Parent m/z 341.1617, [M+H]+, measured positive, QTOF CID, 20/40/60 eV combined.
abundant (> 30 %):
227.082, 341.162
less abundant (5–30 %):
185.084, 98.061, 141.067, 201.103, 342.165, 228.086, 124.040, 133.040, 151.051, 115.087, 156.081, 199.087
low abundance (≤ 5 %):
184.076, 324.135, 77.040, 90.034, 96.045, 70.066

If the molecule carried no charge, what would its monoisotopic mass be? 340.1535. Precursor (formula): C18H21N4O3+. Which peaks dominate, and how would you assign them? 227.082 C13H11N2O2+, 201.103 C12H13N2O+, 185.084 C10H9N4+, 141.067 C6H9N2O2+, 98.061 C5H8NO+. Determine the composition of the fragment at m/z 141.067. C6H9N2O2+. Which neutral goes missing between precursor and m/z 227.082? C5H10N2O. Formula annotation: C18H20N4O3. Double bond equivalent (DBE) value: 11. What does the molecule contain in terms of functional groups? amide, urea, benzene ring, pyridine, pyrrolidine. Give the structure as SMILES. NC(=O)C1CCN(C(=O)NCc2ccnc(Oc3ccccc3)c2)C1.
